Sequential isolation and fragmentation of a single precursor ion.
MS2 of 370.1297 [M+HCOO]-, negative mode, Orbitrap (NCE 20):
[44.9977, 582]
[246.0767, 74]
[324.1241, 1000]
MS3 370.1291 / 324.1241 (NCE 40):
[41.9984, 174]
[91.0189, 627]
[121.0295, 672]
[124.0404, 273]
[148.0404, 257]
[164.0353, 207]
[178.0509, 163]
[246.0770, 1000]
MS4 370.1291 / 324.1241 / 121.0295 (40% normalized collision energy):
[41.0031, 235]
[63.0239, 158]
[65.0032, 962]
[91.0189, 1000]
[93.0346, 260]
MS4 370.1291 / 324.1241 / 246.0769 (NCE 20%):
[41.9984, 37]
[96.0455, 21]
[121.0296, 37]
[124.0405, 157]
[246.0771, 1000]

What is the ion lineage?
C20H20NO6-, minus CH2O2 gives C19H18NO4-, minus C12H13NO2 gives C7H5O2-
C20H20NO6-, minus CH2O2 gives C19H18NO4-, minus C6H6 gives C13H12NO4-
FORMULA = C19H19NO4
SMILES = O=C(NCC(O)(c1ccccc1)C1CC1)c1ccc2c(c1)OCO2
